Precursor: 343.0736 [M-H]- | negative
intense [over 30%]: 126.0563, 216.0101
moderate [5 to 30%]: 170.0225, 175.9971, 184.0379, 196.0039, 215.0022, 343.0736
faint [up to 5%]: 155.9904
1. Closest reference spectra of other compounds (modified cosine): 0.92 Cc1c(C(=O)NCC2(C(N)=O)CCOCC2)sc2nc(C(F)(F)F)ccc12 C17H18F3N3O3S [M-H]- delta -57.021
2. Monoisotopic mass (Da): 344.0806
3. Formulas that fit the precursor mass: C7H17ClF4N6OS (-0.1 ppm), C15H15F3N2O2S (+0.7 ppm), C17H19ClF2OS (-1.3 ppm), C7H16F4N4O5S (+9.1 ppm); 110 CHNOPSFCl formulas within 10 ppm
4. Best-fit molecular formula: C15H15F3N2O2S
5. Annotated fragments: 216.0101 C9H5F3NS-, 215.0022 C9H4F3NS-, 196.0039 C9H4F2NS-, 175.9971 C9H3FNS-, 126.0563 C6H8NO2-
6. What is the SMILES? Cc1c(C(=O)NCC2(O)CCC2)sc2nc(C(F)(F)F)ccc12
7. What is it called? N-[(1-hydroxycyclobutyl)methyl]-3-methyl-6-(trifluoromethyl)thieno[2,3-b]pyridine-2-carboxamide
8. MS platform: Bruker timsTOF Pro 2
9. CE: stepped 20/40/60 eV
10. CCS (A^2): 176.6
